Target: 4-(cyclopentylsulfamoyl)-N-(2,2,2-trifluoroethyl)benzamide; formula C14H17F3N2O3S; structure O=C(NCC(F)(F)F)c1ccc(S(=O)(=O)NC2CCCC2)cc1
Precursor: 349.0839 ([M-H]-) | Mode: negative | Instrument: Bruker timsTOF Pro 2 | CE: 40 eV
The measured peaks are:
309.0714 12 C14H14FN2O3S-
285.1245 9
245.1092 44
243.0946 22
225.1034 53
224.0743 100 C11H14NO2S-
223.0675 14
197.1075 87
177.0467 13
176.0377 8
160.1140 18
149.0287 7
148.0437 47 C5H10NO2S-
139.9946 29
103.9948 78 C3F2NO-
92.0501 7 C6H6N-
